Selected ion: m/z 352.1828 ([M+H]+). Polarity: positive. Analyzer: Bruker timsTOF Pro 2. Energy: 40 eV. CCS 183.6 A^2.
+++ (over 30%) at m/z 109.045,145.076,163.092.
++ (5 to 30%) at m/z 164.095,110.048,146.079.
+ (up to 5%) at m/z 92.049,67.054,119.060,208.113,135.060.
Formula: C21H22FN3O
Smiles: CC(NC(=O)C1(c2ccccc2F)CCCC1)c1nc2ccccc2[nH]1
